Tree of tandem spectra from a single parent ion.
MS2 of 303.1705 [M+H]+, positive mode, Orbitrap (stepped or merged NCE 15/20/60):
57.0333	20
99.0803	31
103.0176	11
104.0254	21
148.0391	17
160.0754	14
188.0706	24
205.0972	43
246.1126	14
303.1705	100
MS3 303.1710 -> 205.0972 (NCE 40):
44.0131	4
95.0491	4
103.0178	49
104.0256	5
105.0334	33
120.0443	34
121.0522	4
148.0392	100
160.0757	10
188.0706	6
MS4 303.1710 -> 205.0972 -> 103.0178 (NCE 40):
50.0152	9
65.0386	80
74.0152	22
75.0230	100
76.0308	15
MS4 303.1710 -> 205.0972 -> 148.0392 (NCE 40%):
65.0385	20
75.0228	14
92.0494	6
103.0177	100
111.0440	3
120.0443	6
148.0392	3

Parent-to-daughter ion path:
C17H23N2O3+ -(C6H10O)-> C11H13N2O2+ -(C4H10N2O)-> C7H3O+
C17H23N2O3+ -(C6H10O)-> C11H13N2O2+ -(C3H7N)-> C8H6NO2+
1. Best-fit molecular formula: C17H22N2O3
2. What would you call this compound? N1-cyclopropyl-N4-(3-methyloxan-3-yl)benzene-1,4-dicarboxamide
3. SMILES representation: CC1(NC(=O)c2ccc(C(=O)NC3CC3)cc2)CCCOC1
